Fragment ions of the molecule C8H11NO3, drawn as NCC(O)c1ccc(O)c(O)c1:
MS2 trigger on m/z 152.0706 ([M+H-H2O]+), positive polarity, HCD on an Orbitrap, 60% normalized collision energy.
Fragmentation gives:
peak_mz   INTENSITY assignment
-----------------------------
44.049    5         C2H6N+
51.023    7
53.038    13
55.018    8
55.054    3
63.023    3         C5H3+
67.041    4
77.038    23        C6H5+
79.054    89        C6H7+
80.049    9
81.033    25        C5H5O+
89.038    19        C7H5+
95.049    100       C6H7O+
96.044    2
106.065   20        C7H8N+
107.049   57        C7H7O+
109.028   4         C6H5O2+
123.044   11        C7H7O2+
134.060   8         C8H8NO+
